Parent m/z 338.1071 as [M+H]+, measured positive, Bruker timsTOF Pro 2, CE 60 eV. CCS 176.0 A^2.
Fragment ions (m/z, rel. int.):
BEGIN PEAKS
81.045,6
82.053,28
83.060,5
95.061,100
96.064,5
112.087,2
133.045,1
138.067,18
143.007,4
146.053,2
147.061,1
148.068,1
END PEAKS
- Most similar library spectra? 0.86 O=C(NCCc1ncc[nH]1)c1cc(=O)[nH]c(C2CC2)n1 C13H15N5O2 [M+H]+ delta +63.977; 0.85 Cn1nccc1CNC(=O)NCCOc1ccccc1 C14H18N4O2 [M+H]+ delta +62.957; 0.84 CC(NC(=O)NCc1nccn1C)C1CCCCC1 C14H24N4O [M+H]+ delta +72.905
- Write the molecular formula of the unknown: C16H17ClFN3O2
- Main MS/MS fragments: 143.007 C7H5ClF+, 82.053 C4H6N2+, 81.045 C4H5N2+
- SMILES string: O=C(NCCc1ncc[nH]1)C1CCOC1c1ccc(Cl)c(F)c1
